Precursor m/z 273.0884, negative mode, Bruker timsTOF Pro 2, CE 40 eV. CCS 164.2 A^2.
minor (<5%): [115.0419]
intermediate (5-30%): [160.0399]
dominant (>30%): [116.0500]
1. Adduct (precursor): [M-H]-
2. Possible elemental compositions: C14H20ClFS (-0.6 ppm), C14H14N2O4 (+1.2 ppm), C13H19ClO4 (-5.5 ppm), C8H16F2N2O6 (-7.2 ppm), C9H20FO6P (-9.0 ppm); 33 CHNOPSFCl formulas within 10 ppm
3. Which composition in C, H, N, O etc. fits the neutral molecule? C14H14N2O4
4. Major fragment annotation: 160.0399 C9H6NO2-; 116.0500 C8H6N-
5. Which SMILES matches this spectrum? N#CCc1cccc(C(=O)N2CCOCC2C(=O)O)c1
